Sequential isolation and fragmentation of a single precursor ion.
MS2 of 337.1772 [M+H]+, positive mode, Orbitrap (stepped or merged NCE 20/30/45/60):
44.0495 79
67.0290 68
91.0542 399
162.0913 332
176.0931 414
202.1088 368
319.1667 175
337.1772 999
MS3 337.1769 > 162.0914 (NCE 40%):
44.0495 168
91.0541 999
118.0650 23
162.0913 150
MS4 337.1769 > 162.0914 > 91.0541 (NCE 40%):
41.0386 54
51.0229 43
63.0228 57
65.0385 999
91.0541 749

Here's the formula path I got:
C18H21N6O+ -(C8H9N5)-> C10H12NO+ -(C3H5NO)-> C7H7+
Formula	C18H20N6O
Smiles	Cc1nc(NCCNC(=O)Cc2ccccc2)cc(-n2cccn2)n1
